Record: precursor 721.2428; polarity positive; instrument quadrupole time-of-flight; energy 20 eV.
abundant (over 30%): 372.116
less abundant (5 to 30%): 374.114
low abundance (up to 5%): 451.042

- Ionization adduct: [2M+Na]+
- Formula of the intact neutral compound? C17H20FN3O2S
